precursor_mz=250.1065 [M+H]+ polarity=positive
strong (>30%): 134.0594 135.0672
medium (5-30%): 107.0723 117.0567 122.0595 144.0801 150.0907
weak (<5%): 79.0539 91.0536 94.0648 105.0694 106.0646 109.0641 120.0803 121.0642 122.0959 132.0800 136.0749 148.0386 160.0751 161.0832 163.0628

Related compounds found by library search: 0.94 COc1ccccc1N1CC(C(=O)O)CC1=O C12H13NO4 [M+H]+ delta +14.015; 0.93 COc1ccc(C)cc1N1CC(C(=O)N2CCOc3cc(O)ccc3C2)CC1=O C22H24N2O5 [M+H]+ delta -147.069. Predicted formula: C13H15NO4. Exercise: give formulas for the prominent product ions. 150.0907 C9H12NO+; 135.0672 C8H9NO+; 134.0594 C8H8NO+. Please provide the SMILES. COc1ccc(C)cc1N1CC(C(=O)O)CC1=O. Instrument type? Orbitrap ID-X. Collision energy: 60% (normalized).
